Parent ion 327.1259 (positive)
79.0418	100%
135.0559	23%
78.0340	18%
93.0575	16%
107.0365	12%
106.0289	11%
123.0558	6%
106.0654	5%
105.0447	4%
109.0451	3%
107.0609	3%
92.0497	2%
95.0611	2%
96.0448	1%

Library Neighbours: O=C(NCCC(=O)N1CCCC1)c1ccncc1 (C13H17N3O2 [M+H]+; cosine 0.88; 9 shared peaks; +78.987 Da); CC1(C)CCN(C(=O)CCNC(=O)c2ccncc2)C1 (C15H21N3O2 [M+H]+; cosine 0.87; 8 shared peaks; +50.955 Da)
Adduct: [M+H]+
Candidate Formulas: C14H24F2O2S2 (+0.1 ppm), C17H15FN4O2 (+2.2 ppm), C12H22O10 (-8.2 ppm); 55 CHNOPSFCl formulas within 10 ppm
Formula: C17H15FN4O2
Fragments: 123.0558 C6H7N2O+, 106.0289 C6H4NO+, 105.0447 C6H5N2+, 78.0340 C5H4N+
Name: N-{2-[3-(3-fluoro-4-methylphenyl)-1,2,4-oxadiazol-5-yl]ethyl}pyridine-4-carboxamide
Smiles: Cc1ccc(-c2noc(CCNC(=O)c3ccncc3)n2)cc1F
Instrument: Bruker timsTOF Pro 2
Collision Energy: 60 eV
Ccs: 180.5
